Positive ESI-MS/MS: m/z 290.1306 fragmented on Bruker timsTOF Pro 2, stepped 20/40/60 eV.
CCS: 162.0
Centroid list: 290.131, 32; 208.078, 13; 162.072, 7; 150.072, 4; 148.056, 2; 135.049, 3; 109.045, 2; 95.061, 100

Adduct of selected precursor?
[M+H]+
Monoisotopic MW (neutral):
289.1227
Suggest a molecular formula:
C15H16FN3O2
Molecular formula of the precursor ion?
C15H17FN3O2+
Fragment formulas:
208.078 C11H11FNO2+; 162.072 C10H9FN+; 150.072 C9H9FN+
Library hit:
6-fluoro-1-[(1-methyl-1H-imidazol-2-yl)methyl]-1,2,3,4-tetrahydroquinoline-3-carboxylic acid
Proposed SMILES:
Cn1ccnc1CN1CC(C(=O)O)Cc2cc(F)ccc21
